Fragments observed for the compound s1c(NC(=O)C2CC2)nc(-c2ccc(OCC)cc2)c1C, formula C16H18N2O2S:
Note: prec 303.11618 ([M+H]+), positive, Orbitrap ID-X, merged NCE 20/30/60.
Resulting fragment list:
235.08979 100 C12H15N2OS+
303.11603 80 C16H19N2O2S+
207.05836 21 C10H11N2OS+
165.03649 11
206.05066 11 C10H10N2OS+
69.03313 10 C4H5O+
148.07528 4
178.05557 2 C9H10N2S+
